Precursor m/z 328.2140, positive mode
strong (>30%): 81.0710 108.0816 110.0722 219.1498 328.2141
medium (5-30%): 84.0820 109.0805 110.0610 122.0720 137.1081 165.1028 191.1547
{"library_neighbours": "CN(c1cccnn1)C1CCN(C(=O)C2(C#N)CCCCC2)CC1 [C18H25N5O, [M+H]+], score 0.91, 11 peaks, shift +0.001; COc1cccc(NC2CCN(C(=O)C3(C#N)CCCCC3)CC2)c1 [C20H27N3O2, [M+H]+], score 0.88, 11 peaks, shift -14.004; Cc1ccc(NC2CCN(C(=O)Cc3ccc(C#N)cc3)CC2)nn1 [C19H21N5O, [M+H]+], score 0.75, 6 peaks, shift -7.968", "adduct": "[M+H]+", "neutral_mass": "327.2059", "formula": "C18H25N5O", "fragments": "219.1498 C13H19N2O+; 110.0722 C5H8N3+; 108.0816 C7H10N+; 84.0820 C5H10N+; 81.0710 C6H9+", "groups": "amide; nitrile; piperidine", "smiles": "Cc1ccc(NC2CCN(C(=O)C3(C#N)CCCCC3)CC2)nn1", "instrument": "Bruker timsTOF Pro 2", "collision_energy": "40 eV", "ccs": "179.5"}
